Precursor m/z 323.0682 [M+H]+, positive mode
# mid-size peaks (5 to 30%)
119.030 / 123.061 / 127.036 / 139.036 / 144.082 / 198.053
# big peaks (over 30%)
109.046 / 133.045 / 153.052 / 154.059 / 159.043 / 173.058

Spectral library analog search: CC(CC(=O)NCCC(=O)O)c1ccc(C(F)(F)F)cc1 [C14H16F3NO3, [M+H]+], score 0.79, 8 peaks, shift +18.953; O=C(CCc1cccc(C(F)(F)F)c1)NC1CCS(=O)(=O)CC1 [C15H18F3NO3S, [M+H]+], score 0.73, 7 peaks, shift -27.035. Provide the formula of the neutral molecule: C12H13F3N2O3S. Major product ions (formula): 159.043 C8H6F3+; 139.036 C8H5F2+. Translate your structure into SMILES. Cc1cc(C(F)(F)F)ccc1S(=O)(=O)NC1(C(N)=O)CC1. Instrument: Bruker timsTOF Pro 2. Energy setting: 60 eV. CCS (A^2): 168.0.
